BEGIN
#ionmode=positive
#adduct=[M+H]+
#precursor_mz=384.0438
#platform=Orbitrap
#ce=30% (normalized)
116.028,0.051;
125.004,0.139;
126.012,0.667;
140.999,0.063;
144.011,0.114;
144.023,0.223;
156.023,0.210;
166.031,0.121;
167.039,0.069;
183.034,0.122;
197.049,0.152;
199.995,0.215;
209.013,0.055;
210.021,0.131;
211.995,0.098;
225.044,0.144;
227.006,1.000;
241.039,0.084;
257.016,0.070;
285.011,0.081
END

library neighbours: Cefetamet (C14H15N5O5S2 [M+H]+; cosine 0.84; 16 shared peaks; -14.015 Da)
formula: C13H13N5O5S2
class: Organoheterocyclic compounds > Lactams > Beta lactams
smiles: CON=C(C(=O)NC1C(=O)N2C(C(=O)O)=CCSC12)c1csc(N)n1
name: ceftizoxime
